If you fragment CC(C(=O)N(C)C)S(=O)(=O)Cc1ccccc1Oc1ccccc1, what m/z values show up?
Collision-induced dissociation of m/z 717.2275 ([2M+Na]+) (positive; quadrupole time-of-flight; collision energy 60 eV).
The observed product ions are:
idx         mass/charge int         label
-----------------------------------------------
1           122.058     8           C5H9NNaO+
2           123.066     44
3           155.086     14
4           183.081     100
5           306.146     6
6           370.109     36          C18H21NNaO4S+
